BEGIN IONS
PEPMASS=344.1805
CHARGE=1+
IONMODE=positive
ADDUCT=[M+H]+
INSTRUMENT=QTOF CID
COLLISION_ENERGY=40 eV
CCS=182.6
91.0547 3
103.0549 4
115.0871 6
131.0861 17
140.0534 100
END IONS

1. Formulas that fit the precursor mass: C16H23F6N (-0.7 ppm), C9H26FN9S2 (-1.3 ppm), C19H25N3OS (+4.1 ppm); 42 CHNOPSFCl formulas within 10 ppm
2. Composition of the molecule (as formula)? C19H25N3OS
3. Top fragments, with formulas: 140.0534 C7H10NS+; 131.0861 C10H11+; 115.0871 C5H11N2O+; 103.0549 C8H7+
4. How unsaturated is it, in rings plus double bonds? 9
5. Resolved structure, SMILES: s1cc(C)nc1C(C)(C)NCC(=O)NC1(c2ccccc2)CCC1
6. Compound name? 2-{[2-(4-methyl-1,3-thiazol-2-yl)propan-2-yl]amino}-N-(1-phenylcyclobutyl)acetamide
